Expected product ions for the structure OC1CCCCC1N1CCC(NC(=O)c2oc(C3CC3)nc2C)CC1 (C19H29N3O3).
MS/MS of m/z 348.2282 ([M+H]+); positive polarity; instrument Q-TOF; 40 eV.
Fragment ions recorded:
{"mass": [81.070,84.081,150.056,182.155,219.113,233.129,330.218,348.228], "abundance": [18,49,36,100,23,20,21,19], "annotation": ["C6H9+","C5H10N+","C8H8NO2+","C11H20NO+","C12H15N2O2+","C13H17N2O2+","C19H28N3O2+","C19H30N3O3+"]}
CCS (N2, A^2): 191.1
